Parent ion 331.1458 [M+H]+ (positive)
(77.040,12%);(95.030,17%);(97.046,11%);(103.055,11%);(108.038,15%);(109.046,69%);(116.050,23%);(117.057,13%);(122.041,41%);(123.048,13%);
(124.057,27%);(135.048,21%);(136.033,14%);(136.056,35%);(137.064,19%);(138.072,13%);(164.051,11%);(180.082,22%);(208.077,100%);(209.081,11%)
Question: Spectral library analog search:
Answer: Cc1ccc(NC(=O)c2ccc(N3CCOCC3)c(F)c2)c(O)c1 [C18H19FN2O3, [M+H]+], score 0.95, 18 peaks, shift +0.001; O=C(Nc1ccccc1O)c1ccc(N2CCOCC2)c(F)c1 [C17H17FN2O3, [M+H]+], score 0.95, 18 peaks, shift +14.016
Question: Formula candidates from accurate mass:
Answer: C19H23O3P (+0.1 ppm), C18H19FN2O3 (+1.7 ppm), C8H17F3N8O3 (+2.9 ppm), C9H24FN6O2PS (-5.4 ppm), C13H28ClFN2S2 (+5.7 ppm); 57 CHNOPSFCl formulas within 10 ppm
Question: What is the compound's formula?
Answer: C18H19FN2O3
Question: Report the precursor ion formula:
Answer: C18H20FN2O3+
Question: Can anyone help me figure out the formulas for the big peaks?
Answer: 208.077 C11H11FNO2+, 180.082 C10H11FNO+, 137.064 C8H8FN+, 136.056 C8H7FN+, 135.048 C8H6FN+, 124.057 C7H7FN+, 122.041 C7H5FN+, 109.046 C7H6F+
Question: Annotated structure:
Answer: c1cc(C)cc(NC(=O)c2ccc(N3CCOCC3)c(F)c2)c1O
Question: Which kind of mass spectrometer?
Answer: Bruker timsTOF Pro 2
Question: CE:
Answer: 60 eV
Question: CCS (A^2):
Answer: 182.4
